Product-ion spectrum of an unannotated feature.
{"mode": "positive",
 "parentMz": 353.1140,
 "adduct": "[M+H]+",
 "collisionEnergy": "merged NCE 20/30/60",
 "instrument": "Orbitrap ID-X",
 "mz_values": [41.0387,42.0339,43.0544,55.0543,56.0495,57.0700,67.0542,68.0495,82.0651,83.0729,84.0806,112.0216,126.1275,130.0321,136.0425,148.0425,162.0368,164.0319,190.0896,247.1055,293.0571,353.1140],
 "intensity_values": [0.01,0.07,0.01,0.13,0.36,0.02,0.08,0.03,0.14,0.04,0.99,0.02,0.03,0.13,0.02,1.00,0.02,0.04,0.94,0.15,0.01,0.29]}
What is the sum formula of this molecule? C14H19F3N2O3S
Please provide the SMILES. CC(C)S(=O)(=O)N1CCC(COc2cccc(C(F)(F)F)n2)C1
